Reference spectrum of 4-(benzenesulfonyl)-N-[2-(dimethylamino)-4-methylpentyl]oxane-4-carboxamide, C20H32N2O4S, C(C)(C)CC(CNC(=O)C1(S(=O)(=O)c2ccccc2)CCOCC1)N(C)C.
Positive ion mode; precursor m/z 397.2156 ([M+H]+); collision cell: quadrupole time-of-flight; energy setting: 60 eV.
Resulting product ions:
[
> [72.0813,6%] (C4H10N+)
> [83.0497,4%] (C5H7O+)
> [97.0115,2%] (C5H5S+)
> [98.0606,5%] (C5H8NO+)
> [110.0610,5%] (C6H8NO+)
> [111.0449,7%] (C6H7O2+)
> [114.1285,100%] (C7H16N+)
> [125.0063,6%] (C6H5OS+)
> [138.0923,3%] (C8H12NO+)
> [166.1234,5%] (C10H16NO+)
> [180.1395,2%] (C11H18NO+)
> [181.1472,5%] (C11H19NO+)
> [210.1495,3%] (C12H20NO2+)
]
